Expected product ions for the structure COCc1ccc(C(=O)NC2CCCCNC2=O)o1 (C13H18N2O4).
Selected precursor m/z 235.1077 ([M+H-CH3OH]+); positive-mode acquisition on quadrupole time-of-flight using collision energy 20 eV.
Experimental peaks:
-----
- 218.0813 100
- 217.0979 93
- 176.0342 80
- 190.0867 64
- 148.0399 49
- 81.0355 47
- 207.1118 45
- 146.0971 33
- 162.0937 30
- 124.0393 23
- 235.1085 21
- 109.0281 20
- 174.0928 19
- 83.0491 18
- 120.0450 17
- 132.0795 17
- 159.0683 14
- 133.0649 13
- 125.0728 12
- 122.0600 12
-----
